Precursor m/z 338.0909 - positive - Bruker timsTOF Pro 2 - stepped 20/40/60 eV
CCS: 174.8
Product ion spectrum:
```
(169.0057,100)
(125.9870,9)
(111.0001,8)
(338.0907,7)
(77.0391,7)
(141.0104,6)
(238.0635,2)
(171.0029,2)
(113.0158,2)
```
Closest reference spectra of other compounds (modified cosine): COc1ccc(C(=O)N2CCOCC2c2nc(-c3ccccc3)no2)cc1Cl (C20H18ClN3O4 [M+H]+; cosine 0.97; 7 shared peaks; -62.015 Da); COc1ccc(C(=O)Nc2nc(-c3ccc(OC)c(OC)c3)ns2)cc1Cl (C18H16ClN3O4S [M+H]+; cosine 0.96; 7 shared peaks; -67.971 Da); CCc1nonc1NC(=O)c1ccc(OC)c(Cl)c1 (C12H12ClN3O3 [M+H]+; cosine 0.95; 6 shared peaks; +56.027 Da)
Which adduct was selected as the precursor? [M+H]+
Formula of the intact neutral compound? C15H16ClN3O4
Annotate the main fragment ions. 169.0057 C8H6ClO2+, 111.0001 C6H4Cl+, 77.0391 C6H5+
Proposed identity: 3-chloro-4-methoxy-N-[(3S,4S)-4-(1H-pyrazol-4-yloxy)oxolan-3-yl]benzamide
Please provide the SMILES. COc1ccc(C(=O)NC2COCC2Oc2cn[nH]c2)cc1Cl
